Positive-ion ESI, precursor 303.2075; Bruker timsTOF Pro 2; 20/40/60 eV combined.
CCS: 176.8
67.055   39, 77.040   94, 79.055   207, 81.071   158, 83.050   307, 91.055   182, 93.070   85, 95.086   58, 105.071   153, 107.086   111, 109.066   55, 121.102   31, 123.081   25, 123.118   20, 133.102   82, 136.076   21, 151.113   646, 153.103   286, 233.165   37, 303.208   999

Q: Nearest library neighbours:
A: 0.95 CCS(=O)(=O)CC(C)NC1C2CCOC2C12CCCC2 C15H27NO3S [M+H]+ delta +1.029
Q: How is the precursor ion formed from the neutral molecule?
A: [M+H]+
Q: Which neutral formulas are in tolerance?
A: C11H26N8S (+0.4 ppm), C18H26N2O2 (+2.6 ppm), C8H24F2N8O2 (+4.0 ppm); 11 CHNOPSFCl formulas within 10 ppm
Q: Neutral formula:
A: C18H26N2O2
Q: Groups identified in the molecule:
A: secondary amine
Q: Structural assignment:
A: C1CCc2c(CNC3C4CCOC4C34CCCC4)noc2C1
